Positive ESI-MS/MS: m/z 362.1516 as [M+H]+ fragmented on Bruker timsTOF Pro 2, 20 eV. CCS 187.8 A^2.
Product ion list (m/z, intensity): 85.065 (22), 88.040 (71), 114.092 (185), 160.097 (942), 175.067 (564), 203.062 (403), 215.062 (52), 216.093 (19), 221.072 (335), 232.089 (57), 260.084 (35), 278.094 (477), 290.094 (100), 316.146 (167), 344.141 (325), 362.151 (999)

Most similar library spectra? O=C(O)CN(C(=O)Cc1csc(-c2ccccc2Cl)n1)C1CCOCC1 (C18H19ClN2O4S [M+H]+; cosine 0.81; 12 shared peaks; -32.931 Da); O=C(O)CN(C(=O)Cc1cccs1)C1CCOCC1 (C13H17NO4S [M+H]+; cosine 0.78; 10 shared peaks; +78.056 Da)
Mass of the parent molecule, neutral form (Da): 361.1438
Elemental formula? C18H20FN3O4
Peak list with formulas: 344.141 C18H19FN3O3+; 316.146 C17H19FN3O2+; 290.094 C14H13FN3O3+; 278.094 C13H13FN3O3+; 203.062 C11H8FN2O+; 175.067 C10H8FN2+; 160.097 C7H14NO3+; 114.092 C6H12NO+
Candidate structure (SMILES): O=C(O)CN(C(=O)Cc1ccn(-c2ccc(F)cc2)n1)C1CCOCC1
